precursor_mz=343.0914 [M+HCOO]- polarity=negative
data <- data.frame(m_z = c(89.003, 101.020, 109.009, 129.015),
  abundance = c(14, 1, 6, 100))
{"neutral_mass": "298.0929", "candidate_formulas": "C14H13F3N2O2 (+1.0 ppm), C12H24ClO2PS (+3.0 ppm), C9H16F2N4O3S (+7.0 ppm), C20H11FN2 (+8.6 ppm), C16H20ClFS (-8.8 ppm); 46 CHNOPSFCl formulas within 10 ppm", "formula": "C14H13F3N2O2", "precursor_ion": "C15H14F3N2O4-", "groups": "alcohol; benzene ring; pyridine; aryl fluoride", "smiles": "C(Oc1ccc(F)c(F)c1)C(O)CNc1cccc(F)n1", "instrument": "Bruker timsTOF Pro 2", "collision_energy": "60 eV", "ccs": "172.8"}
